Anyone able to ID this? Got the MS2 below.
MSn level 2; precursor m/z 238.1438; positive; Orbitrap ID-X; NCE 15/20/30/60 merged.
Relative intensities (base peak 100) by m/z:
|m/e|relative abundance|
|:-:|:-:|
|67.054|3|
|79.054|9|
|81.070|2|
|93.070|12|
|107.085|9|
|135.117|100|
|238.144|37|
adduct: [M+H]+
formula: C13H19NO3
smiles: C1C2CC3CC1CC(C(=O)NCC(=O)O)(C2)C3
